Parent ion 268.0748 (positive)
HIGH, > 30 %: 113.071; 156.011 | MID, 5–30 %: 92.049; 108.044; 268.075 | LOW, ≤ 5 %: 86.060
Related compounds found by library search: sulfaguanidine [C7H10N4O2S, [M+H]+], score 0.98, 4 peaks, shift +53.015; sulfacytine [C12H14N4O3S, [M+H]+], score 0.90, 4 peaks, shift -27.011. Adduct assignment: [M+H]+. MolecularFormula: C11H13N3O3S. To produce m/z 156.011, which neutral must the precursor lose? C5H8N2O. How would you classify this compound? Benzenesulfonamides. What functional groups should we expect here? aniline nitrogen, sulfonamide, benzene ring. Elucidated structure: Cc1noc(NS(=O)(=O)c2ccc(N)cc2)c1C. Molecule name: sulfisoxazole. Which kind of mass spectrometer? Orbitrap ID-X. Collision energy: NCE 20%.
